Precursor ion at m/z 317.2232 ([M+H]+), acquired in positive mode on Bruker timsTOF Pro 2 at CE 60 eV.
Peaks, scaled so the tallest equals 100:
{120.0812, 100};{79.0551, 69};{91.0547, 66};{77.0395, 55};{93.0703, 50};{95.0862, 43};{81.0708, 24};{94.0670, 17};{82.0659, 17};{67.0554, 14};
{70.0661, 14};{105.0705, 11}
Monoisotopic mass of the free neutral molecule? 316.2151
Elemental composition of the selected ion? C19H29N2O2+
Fragment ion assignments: 120.0812 C8H10N+, 91.0547 C7H7+, 79.0551 C6H7+
Formula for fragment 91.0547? C7H7+
Loss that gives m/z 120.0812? C11H19NO2
Any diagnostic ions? 77.0395 = phenyl
Composition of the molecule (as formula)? C19H28N2O2
How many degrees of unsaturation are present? 7
Notes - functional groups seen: amide; tertiary amine; benzene ring
Assigned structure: C12(CCCC1)CCC(CN(C)CC(=O)Nc1ccc(C)cc1)O2
